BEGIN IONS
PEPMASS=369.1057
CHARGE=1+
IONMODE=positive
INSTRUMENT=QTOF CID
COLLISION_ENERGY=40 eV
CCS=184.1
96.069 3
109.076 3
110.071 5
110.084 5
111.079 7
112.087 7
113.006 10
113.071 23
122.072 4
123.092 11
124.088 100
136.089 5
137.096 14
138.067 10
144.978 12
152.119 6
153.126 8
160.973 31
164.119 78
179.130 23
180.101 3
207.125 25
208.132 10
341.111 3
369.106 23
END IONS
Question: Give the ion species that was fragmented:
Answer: [M+H]+
Question: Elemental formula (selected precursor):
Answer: C15H21N4O3S2+
Question: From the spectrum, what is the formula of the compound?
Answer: C15H20N4O3S2
Question: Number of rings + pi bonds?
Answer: 8
Question: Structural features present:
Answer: lactam, sulfonamide, thiophene, pyrazole
Question: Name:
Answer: N-[1-(1,3-dimethyl-1H-pyrazol-5-yl)-2-oxopiperidin-3-yl]-5-methylthiophene-2-sulfonamide
Question: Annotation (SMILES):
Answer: Cc1cc(N2CCCC(NS(=O)(=O)c3ccc(C)s3)C2=O)n(C)n1
